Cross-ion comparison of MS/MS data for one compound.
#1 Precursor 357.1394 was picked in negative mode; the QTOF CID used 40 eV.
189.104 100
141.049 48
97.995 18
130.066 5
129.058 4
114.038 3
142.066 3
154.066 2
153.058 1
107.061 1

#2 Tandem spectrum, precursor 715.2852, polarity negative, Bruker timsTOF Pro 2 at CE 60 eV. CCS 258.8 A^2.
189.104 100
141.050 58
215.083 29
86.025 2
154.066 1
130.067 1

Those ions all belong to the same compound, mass 358.1467 from 357.1394 as [M-H]-; 358.1462 from 715.2852 as [2M-H]-.
Formula	C18H22N4O2S
Fragments	from the [2M-H]- precursor, 215.083 C12H11N2O2-; 189.104 C11H13N2O-; 141.050 C6H9N2S-
Smiles	CCCc1cnc(NC(=O)NC(CO)Cc2c[nH]c3ccccc23)s1
